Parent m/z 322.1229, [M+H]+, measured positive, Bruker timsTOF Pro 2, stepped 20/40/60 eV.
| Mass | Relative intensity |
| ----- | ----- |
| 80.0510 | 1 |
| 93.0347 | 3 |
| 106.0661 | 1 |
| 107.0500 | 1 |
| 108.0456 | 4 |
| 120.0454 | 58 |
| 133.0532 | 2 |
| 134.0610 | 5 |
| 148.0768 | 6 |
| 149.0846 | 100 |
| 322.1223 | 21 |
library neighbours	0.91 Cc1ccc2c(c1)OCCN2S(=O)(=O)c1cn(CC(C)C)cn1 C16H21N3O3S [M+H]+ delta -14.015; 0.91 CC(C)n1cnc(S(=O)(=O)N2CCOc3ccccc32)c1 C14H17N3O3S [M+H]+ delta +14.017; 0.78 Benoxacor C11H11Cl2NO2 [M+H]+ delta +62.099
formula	C15H19N3O3S
fragments	149.0846 C9H11NO+; 148.0768 C9H10NO+; 120.0454 C7H6NO+
rdbe	8
smiles	CC1CN(S(=O)(=O)c2c[nH]c(C(C)C)n2)c2ccccc2O1
name	2-methyl-4-{[2-(propan-2-yl)-1H-imidazol-4-yl]sulfonyl}-3,4-dihydro-2H-1,4-benzoxazine
